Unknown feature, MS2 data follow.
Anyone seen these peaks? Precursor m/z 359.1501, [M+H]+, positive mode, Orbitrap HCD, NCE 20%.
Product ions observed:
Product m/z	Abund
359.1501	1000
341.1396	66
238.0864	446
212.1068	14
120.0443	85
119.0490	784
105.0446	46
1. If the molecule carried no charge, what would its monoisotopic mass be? 358.1430
2. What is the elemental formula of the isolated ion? C21H19N4O2+
3. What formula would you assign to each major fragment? 341.1396 C21H17N4O+; 238.0864 C15H12NO2+; 120.0443 C7H6NO+; 119.0490 C8H7O+; 105.0446 C6H5N2+
4. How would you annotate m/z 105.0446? C6H5N2+
5. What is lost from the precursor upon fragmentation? H2O (water) to 341.1396
6. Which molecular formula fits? C21H18N4O2
7. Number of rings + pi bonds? 15
8. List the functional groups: amide; benzene ring; pyridine
9. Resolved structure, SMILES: Cc1cccc(C(=O)Nc2ccc(C(=O)NN=Cc3cccnc3)cc2)c1
